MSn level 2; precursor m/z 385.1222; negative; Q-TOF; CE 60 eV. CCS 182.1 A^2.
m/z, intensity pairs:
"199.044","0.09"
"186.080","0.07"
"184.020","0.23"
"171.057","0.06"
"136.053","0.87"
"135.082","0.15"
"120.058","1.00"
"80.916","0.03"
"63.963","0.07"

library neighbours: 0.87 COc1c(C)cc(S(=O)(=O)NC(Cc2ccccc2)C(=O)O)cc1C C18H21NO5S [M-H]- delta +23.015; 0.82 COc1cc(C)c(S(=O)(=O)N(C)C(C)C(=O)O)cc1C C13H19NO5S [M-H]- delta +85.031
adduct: [M-H]-
formula: C20H22N2O4S
fragments: 199.044 C9H11O3S-; 135.082 C9H11O-; 120.058 C8H8O-
smiles: CCc1cc(=O)c2cc(NS(=O)(=O)c3cc(C)c(OC)c(C)c3)ccc2[nH]1
name: N-(2-ethyl-4-oxo-1,4-dihydroquinolin-6-yl)-4-methoxy-3,5-dimethylbenzene-1-sulfonamide
